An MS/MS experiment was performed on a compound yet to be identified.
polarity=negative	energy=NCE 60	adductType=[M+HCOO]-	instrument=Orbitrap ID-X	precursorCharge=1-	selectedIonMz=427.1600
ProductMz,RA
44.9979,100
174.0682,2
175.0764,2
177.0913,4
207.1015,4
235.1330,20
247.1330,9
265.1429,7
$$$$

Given [M+HCOO]-, one obtains M = 427.1600 - 44.9982 = 382.1618 Da.
Formula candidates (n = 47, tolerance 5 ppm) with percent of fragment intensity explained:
C18H21F3N4O2 +0.4 ppm, 100%
C16H18N10O2 +1.0 ppm, 100%
C19H26O8 -2.5 ppm, 100%
C23H26O3S +4.0 ppm, 100%
Equal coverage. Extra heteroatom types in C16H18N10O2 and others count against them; C19H26O8 stands (-2.5 ppm, RDBE 7).
MS2 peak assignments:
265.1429 C15H21O4-, loss of C5H6O6
247.1330 C15H19O3-, loss of C5H8O7
235.1330 C14H19O3-, loss of C6H8O7
207.1015 C12H15O3-, loss of C8H12O7
44.9979 CHO2-, loss of C19H26O8
Product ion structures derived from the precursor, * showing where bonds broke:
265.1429 *CC12CC(*)C(C)=CC1OC1C(O)C(O)C2(C)C12CO2
Which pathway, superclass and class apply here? Terpenoids; Sesquiterpenoids; Trichothecane sesquiterpenoids
What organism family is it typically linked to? Magnoliaceae
We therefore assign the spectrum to CC(=O)OCC12CC(OC(C)=O)C(C)=CC1OC1C(O)C(O)C2(C)C12CO2, a compound of formula C19H26O8.
